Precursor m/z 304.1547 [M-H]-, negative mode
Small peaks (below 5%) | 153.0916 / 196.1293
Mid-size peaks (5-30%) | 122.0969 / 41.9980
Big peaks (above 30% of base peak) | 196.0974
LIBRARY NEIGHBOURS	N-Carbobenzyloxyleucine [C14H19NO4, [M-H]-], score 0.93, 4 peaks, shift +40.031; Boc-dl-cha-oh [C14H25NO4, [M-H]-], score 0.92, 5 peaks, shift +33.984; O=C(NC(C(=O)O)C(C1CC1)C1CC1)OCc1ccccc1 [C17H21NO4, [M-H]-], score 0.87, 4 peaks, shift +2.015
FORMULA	C17H23NO4
FRAGMENTS	196.0974 C10H14NO3-, 122.0969 C8H12N-, 41.9980 CNO-
SMILES	O=C(NC(CC1CCCCC1)C(=O)O)OCc1ccccc1
INSTRUMENT	Orbitrap ID-X
COLLISION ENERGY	stepped or merged NCE 15/20/60
